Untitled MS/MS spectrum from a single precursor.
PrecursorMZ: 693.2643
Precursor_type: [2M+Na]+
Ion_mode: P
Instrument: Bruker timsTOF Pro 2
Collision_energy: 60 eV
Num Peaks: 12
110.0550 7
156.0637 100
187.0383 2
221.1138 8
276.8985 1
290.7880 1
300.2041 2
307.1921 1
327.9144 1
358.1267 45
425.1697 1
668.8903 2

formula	C17H21NO6
smiles	COCCN(CC(=O)O)C(=O)C1CC1c1ccc2c(c1)OCCO2
